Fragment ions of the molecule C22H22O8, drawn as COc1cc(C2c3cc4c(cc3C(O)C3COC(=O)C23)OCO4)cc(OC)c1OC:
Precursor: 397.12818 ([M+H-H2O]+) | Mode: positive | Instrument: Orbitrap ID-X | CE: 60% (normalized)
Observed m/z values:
S, over 30% at m/z 283.06131,282.08972,267.06552,239.07094,185.05975,147.04405,119.08538,85.02832.
